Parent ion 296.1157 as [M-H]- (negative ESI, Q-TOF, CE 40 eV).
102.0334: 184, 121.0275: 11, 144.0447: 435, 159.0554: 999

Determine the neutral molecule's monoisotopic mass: 297.1226. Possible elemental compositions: C15H15N5O2 (+1.4 ppm), C11H23NO6S (-5.5 ppm), C11H21ClFN3O3 (-8.7 ppm); 26 CHNOPSFCl formulas within 10 ppm. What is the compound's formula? C15H15N5O2. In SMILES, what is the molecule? Cn1ccnc1CNC(=O)Nc1cc(-c2ccccc2)on1.
